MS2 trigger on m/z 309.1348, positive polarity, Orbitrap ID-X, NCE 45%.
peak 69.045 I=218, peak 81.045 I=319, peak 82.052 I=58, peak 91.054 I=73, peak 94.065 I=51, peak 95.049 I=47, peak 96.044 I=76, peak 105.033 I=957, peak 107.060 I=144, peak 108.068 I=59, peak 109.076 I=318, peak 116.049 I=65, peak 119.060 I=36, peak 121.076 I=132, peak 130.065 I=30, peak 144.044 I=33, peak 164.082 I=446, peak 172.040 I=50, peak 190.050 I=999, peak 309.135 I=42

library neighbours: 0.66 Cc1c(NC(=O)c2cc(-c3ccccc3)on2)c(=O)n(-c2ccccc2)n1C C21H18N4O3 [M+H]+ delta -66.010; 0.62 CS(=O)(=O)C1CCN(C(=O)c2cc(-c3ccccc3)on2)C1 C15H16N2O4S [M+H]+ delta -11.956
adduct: [M+H]+
neutral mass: 308.1273
formula: C17H16N4O2
groups: amide; benzene ring; imidazole
smiles: O=C(c1cc(-c2ccccc2)on1)N1CC(Cn2ccnc2)C1
name: 3-{3-[(1H-imidazol-1-yl)methyl]azetidine-1-carbonyl}-5-phenyl-1,2-oxazole
